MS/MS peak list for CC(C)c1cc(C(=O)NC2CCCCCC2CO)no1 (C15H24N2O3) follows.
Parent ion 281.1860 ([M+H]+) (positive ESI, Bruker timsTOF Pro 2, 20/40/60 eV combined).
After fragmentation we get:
81.071 / 3.3 [C6H9+]
109.102 / 18.7 [C8H13+]
138.056 / 94.9 [C7H8NO2+]
155.083 / 100.0 [C7H11N2O2+]
263.176 / 20.6 [C15H23N2O2+]
281.187 / 14.9 [C15H25N2O3+]
CCS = 170.2
